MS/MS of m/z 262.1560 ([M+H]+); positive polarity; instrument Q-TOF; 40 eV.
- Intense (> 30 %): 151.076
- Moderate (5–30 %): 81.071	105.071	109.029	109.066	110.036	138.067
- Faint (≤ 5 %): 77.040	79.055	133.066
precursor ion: C14H20N3O2+
formula: C14H19N3O2
rdbe: 7
groups: amide; furan; pyrazole
smiles: CCn1cc(NC(=O)c2cc(C(C)C)oc2C)cn1
